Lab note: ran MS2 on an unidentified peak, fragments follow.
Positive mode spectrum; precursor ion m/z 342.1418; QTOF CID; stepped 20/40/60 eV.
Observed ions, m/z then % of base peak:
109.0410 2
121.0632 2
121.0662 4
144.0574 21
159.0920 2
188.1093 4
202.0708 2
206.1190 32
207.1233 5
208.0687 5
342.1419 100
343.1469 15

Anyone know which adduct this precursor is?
[M+Na]+
Top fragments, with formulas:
208.0687 C7H11N3NaO3+, 206.1190 C12H16NO2+, 144.0574 C8H6N3+, 121.0662 C8H9O+
Q: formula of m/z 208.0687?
C7H11N3NaO3+
Deduce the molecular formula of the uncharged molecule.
C16H21N3O4
Rings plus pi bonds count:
8
Functional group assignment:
alcohol, methoxy, tertiary amine, benzene ring, pyrrolidine
In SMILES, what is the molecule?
C1C(O)CN(Cc2nc(COC)no2)C1c1cccc(OC)c1
